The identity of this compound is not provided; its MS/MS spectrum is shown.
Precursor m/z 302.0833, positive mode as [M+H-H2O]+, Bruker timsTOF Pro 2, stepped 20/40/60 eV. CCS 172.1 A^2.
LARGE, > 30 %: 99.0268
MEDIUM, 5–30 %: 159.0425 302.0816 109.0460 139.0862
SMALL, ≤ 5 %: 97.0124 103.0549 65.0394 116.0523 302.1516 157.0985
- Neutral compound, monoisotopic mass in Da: 319.0854
- Formula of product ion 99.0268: C5H7S+
- Proposed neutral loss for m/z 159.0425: C6H9NOS
- Formula: C14H16F3NO2S
- Annotated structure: O=C(Cc1ccc(C(F)(F)F)cc1)NCC1(O)CCSC1
